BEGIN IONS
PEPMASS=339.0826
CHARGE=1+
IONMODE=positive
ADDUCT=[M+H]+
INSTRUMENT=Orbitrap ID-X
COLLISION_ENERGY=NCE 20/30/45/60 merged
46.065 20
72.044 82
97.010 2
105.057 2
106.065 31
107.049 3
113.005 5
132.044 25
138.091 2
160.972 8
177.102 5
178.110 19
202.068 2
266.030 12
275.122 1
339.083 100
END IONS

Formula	C15H18N2O3S2
Smiles	Cc1ccc(S(=O)(=O)Nc2ccc(CC(=O)N(C)C)cc2)s1
